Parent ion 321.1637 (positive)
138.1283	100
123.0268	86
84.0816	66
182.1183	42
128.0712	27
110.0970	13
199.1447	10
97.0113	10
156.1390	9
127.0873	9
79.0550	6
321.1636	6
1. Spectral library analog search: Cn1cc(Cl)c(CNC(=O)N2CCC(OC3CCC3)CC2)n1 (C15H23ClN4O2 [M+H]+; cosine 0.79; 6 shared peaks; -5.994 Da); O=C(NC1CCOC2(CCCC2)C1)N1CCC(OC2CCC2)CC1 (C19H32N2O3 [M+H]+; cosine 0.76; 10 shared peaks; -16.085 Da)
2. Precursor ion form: [M+H]+
3. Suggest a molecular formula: C17H24N2O2S
4. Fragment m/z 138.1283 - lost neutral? C8H9NO2S
5. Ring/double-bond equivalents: 7
6. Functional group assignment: urea; piperidine; thiophene
7. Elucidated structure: O=C(NC1CC1c1ccsc1)N1CCC(OC2CCC2)CC1
8. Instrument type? Bruker timsTOF Pro 2
9. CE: 20/40/60 eV combined
10. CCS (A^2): 178.2
